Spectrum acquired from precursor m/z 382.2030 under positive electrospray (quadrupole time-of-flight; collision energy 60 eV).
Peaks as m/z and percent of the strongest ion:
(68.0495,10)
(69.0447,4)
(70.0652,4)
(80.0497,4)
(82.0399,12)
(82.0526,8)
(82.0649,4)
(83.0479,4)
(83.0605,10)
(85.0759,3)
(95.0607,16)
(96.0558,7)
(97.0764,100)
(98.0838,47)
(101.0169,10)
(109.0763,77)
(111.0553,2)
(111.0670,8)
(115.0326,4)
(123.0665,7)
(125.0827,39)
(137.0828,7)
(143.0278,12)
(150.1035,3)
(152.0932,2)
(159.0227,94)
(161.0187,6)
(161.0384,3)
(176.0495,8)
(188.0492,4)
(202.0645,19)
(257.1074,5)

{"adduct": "[M+H]+", "formula": "C16H27N7O2S", "smiles": "Cc1nc(S(=O)(=O)N2CCN(Cc3ncnn3C(C)(C)C)CC2)cn1C"}
